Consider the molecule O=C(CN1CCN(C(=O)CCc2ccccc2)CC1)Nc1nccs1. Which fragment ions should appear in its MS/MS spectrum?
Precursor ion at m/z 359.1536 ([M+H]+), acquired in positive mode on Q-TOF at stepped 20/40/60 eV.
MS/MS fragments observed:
Major [over 30%] at m/z 99.0925, 359.1544, 231.1500, 105.0706.
Moderate [5 to 30%] at m/z 227.0970, 91.0549, 70.0654, 176.1077, 101.0179, 202.1240.
Minor [up to 5%] at m/z 84.0684, 79.0544, 103.0554, 82.0654, 127.0872.
